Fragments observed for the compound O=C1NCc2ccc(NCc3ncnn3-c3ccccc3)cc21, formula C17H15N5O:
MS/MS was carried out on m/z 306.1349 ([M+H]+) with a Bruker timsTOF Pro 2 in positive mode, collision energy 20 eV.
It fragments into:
(146.072,100)
(306.136,33)
(161.072,28)
(158.072,6)
CCS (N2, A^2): 172.1
